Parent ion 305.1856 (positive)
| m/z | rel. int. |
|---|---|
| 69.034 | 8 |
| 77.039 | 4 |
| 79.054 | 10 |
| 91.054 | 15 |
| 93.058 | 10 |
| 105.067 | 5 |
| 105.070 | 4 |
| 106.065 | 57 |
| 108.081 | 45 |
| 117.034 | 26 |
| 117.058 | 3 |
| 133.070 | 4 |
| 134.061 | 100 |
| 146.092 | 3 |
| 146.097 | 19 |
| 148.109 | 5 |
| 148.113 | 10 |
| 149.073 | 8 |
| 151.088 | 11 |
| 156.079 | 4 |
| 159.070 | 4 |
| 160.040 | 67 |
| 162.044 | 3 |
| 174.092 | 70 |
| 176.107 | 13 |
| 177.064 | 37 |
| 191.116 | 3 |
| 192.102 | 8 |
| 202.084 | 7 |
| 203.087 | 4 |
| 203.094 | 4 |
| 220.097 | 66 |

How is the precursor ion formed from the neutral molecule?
[M+H]+
Exact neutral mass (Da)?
304.1787
Formula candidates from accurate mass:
C17H24N2O3 (-1.2 ppm), C12H25ClN6O (+1.6 ppm), C15H29O4P (-6.6 ppm), C15H23F3N2O (+6.8 ppm), C15H21FN6 (-9.4 ppm); 15 CHNOPSFCl formulas within 10 ppm
State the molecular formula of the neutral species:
C17H24N2O3
Which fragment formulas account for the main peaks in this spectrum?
220.097 C12H14NO3+; 177.064 C9H9N2O2+; 174.092 C11H12NO+; 160.040 C9H6NO2+; 134.061 C8H8NO+; 117.034 C8H5O+; 108.081 C7H10N+; 106.065 C7H8N+
What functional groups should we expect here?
amide, benzene ring
Resolved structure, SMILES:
CCC(OC1CCCC1)C(=O)Nc1cc(C(N)=O)ccc1C
MS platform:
Bruker timsTOF Pro 2
Which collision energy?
40 eV
CCS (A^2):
181.3
